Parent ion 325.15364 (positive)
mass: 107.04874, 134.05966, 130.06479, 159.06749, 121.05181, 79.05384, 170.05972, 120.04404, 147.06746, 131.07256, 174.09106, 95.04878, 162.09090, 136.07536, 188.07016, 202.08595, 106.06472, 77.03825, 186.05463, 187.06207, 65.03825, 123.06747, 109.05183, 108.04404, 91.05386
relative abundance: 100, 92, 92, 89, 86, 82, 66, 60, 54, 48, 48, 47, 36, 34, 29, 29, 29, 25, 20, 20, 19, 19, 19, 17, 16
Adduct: [M+H]+
Neutral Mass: 324.1474
Candidate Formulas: C14H21ClN6O (-0.5 ppm), C19H20N2O3 (-3.2 ppm), C11H22ClFN6O2 (-4.1 ppm); 21 CHNOPSFCl formulas within 5 ppm
Formula: C19H20N2O3
Fragments: 170.05972 C11H8NO+; 159.06749 C10H9NO+; 134.05966 C8H8NO+; 130.06479 C9H8N+; 121.05181 C7H7NO+; 120.04404 C7H6NO+; 107.04874 C7H7O+; 79.05384 C6H7+
Smiles: COc1ccccc1NC1C=CC(=O)C1Nc1ccccc1OC
Instrument: Orbitrap ID-X
Collision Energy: NCE 60
